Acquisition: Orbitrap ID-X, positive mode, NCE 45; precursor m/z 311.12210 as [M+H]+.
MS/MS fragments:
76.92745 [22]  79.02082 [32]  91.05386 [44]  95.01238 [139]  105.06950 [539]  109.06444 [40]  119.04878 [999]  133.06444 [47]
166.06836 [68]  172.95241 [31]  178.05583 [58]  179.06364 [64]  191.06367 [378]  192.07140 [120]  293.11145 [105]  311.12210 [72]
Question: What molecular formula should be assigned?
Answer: C18H18N2OS
Question: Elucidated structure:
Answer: Cc1ccc(C(=O)CSc2nc(C)c(C)c(C)c2C#N)cc1
